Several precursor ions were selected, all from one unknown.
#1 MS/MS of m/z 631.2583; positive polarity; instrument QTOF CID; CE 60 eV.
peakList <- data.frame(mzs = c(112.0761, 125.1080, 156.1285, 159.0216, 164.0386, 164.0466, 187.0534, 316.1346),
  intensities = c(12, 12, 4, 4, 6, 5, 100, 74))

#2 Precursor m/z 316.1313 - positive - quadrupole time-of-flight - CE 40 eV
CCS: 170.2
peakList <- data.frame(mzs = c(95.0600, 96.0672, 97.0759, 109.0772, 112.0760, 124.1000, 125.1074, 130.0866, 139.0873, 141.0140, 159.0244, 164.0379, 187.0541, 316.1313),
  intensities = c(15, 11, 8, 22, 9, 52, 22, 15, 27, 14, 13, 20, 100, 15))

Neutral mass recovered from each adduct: 315.1255 from 631.2583 as [2M+H]+; 315.1240 from 316.1313 as [M+H]+.
1. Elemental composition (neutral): C13H21N3O4S
2. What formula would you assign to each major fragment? from the [M+H]+ precursor, 187.0541 C7H11N2O2S+, 164.0379 C5H10NO3S+, 125.1074 C7H13N2+, 124.1000 C7H12N2+, 109.0772 C6H9N2+
3. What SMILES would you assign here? n1c(C)c(S(=O)(=O)N2CCC(C(=O)O)CC2)c(C)n1CC
